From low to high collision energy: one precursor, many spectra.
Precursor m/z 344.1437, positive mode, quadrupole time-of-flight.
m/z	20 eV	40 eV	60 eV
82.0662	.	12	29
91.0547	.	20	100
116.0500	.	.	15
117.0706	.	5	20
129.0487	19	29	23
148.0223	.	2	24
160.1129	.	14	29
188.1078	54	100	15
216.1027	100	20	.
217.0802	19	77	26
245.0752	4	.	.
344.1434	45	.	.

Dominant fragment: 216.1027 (C13H14NO2+) at low energy, 91.0547 (C7H7+) at high energy.
Adduct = [M+H]+
Fragments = 217.0802 C12H13N2S+, 216.1027 C13H14NO2+, 188.1078 C12H14NO+, 160.1129 C11H14N+, 129.0487 C5H9N2S+, 117.0706 C9H9+, 116.0500 C8H6N+, 91.0547 C7H7+
Formula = C18H21N3O2S
Smiles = CCc1ncsc1NC(=O)C(c1ccccc1)N1CCCCC1=O
Name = N-(4-ethyl-1,3-thiazol-5-yl)-2-(2-oxopiperidin-1-yl)-2-phenylacetamide
